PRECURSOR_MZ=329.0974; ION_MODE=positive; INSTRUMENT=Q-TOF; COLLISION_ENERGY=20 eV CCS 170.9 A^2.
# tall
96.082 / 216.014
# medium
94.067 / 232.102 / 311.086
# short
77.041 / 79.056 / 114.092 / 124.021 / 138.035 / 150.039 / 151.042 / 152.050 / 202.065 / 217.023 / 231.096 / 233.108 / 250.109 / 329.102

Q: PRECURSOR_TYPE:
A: [M+H]+
Q: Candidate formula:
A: C14H17FN2O4S
Q: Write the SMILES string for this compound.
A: CS(=O)(=O)Nc1ccc(F)cc1C(=O)N1CC(O)C2(CC2)C1
